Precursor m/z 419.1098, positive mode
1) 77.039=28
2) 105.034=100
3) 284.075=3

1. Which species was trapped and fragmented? [M+H]+
2. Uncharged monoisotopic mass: 418.1021
3. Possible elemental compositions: C20H22N2O4S2 (+1.0 ppm), C13H25ClFN4O4PS (+4.4 ppm), C12H25Cl2N6O4P (-6.4 ppm), C24H18O7 (-6.5 ppm); 252 CHNOPSFCl formulas within 10 ppm
4. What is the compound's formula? C20H22N2O4S2
5. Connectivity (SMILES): O=C(NC1CCS(=O)(=O)C1)c1c(NC(=O)c2ccccc2)sc2c1CCCC2
6. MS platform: Bruker timsTOF Pro 2
7. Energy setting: 60 eV
8. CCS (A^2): 202.1
